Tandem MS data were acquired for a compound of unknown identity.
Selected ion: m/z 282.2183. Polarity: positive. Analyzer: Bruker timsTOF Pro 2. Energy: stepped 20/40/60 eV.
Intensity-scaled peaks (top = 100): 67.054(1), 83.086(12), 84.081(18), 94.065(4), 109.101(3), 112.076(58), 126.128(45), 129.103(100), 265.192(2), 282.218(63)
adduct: [M+H]+
formula: C15H27N3O2
smiles: NC(=O)C1CCN(C(=O)C(N)CC2CCCCC2)CC1
